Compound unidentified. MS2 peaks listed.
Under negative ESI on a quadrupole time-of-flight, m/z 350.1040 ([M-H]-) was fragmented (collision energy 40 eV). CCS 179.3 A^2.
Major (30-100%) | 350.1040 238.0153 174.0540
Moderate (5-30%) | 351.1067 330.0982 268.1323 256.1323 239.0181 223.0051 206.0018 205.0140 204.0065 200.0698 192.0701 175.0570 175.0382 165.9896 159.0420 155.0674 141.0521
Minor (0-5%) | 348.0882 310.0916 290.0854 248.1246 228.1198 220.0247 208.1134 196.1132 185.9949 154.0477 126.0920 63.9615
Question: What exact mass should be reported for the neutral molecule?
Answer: 351.1116
Question: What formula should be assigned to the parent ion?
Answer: C15H19F3NO3S-
Question: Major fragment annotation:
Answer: 330.0982 C15H18F2NO3S-; 238.0153 C8H7F3NO2S-; 223.0051 C8H6F3O2S-; 206.0018 C8H5F3OS-; 205.0140 C8H7F2O2S-; 192.0701 C7H14NO3S-; 159.0420 C8H6F3-; 141.0521 C8H7F2-
Question: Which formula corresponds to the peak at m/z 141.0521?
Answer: C8H7F2-
Question: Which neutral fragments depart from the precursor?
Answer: FH (hydrogen fluoride) to 330.0982
Question: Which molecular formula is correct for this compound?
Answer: C15H20F3NO3S
Question: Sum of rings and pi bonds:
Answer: 5
Question: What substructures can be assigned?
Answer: alcohol; sulfonamide; benzene ring; trifluoromethyl
Question: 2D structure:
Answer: O=S(=O)(NC1CCC(CO)CC1)c1ccc(C)c(C(F)(F)F)c1
